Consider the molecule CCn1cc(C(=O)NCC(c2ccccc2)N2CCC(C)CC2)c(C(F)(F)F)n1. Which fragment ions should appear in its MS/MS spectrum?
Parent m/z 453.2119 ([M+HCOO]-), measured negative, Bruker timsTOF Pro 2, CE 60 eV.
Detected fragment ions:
163.0478 : 100 [C6H6F3N2-], 106.0062 : 10, 135.0181 : 5 [C4H2F3N2-], 116.0485 : 4, 266.0996 : 3
CCS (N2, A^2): 209.4
